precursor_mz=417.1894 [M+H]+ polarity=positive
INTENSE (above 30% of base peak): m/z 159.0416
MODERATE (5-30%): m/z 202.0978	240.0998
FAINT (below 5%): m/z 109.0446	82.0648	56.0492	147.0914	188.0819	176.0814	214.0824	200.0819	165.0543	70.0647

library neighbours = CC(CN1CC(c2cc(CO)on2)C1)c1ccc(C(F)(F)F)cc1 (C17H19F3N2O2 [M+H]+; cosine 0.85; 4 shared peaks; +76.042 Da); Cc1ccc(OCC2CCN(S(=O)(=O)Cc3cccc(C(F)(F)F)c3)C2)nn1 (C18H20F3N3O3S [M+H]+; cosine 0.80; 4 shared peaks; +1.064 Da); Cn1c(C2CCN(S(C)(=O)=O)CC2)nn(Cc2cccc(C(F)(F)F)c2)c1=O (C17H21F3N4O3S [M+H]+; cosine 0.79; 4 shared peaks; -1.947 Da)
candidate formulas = C22H23F3N4O (-0.7 ppm), C19H36Cl2FO2P (+1.7 ppm), C9H22F6N10O2 (-2.4 ppm), C16H28ClF3N4O3 (+4.6 ppm); 63 CHNOPSFCl formulas within 5 ppm
formula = C22H23F3N4O
smiles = Cn1nc(C2CCN(Cc3cccc(C(F)(F)F)c3)CC2)n(-c2ccccc2)c1=O
instrument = Orbitrap ID-X
collision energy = NCE 60%
